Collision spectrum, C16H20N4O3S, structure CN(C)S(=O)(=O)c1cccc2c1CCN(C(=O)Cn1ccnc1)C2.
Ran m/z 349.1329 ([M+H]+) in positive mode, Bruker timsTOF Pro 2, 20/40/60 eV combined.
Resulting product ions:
349.1349 100 C16H21N4O3S+
241.1220 20
130.0662 16 C9H8N+
131.0737 8 C9H9N+
253.1015 7 C12H17N2O2S+
144.0818 6 C10H10N+
145.0892 5 C10H11N+
146.0611 4
117.0709 4 C9H9+
194.0280 4 C9H8NO2S+
239.0865 4 C11H15N2O2S+
Ion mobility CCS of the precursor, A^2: 174.8
